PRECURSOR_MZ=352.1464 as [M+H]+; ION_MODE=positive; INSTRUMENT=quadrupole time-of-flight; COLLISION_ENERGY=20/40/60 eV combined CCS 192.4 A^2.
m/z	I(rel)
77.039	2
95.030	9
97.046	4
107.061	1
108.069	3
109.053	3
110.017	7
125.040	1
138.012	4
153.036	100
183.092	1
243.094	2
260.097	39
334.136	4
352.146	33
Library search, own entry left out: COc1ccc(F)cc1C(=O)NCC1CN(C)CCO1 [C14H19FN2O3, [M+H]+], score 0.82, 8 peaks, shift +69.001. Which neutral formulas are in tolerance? C20H18FN3O2 (+2.3 ppm), C10H16F3N9O2 (+3.5 ppm), C14H20F3N3O4 (-4.2 ppm), C10H22N7O5P (-8.2 ppm); 69 CHNOPSFCl formulas within 10 ppm. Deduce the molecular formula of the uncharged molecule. C20H18FN3O2. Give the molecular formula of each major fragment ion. 334.136 C20H17FN3O+; 260.097 C14H13FN2O2+; 153.036 C8H6FO2+; 97.046 C6H6F+; 95.030 C6H4F+. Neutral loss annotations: H2O (water) to 334.136. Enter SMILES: COc1ccc(F)cc1C(=O)Nc1ccc(NCc2ccccn2)cc1.
